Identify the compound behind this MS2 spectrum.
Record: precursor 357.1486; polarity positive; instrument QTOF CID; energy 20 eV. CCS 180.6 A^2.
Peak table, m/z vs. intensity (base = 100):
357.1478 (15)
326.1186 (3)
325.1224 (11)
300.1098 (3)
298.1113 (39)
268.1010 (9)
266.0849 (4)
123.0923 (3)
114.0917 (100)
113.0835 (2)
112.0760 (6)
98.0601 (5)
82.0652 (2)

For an [M+H]+ ion, the uncharged species has mass 357.1486 - 1.0073 = 356.1413 Da.
Formula: C16H24N2O5S, +2.1 ppm, RDBE 6 (one of 78 candidates at 10 ppm).
Assigned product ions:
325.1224 C15H21N2O4S+, loss of methanol (CH4O)
298.1113 C14H20NO4S+, loss of C2H5NO
268.1010 C13H18NO3S+, loss of C3H7NO2
266.0849 C13H16NO3S+, loss of C3H9NO2
123.0923 C7H11N2+, loss of C9H14O5S
114.0917 C6H12NO+, loss of C10H13NO4S
112.0760 C6H10NO+, loss of C10H15NO4S
98.0601 C5H8NO+, loss of C11H17NO4S
Proposed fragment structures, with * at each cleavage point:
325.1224 *CC1(C(=O)NC)CCCN1S(=O)(=O)c1cccc(OCC)c1
298.1113 *C1(COC)CCCN1S(=O)(=O)c1cccc(OCC)c1
268.1010 *CC1(*)CCCN1S(=O)(=O)c1cccc(OCC)c1
266.0849 *CC1(*)CCCN1S(=O)(=O)c1cccc(OCC)c1
Output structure CCOc1cccc(S(=O)(=O)N2CCCC2(COC)C(=O)NC)c1, formula C16H24N2O5S.
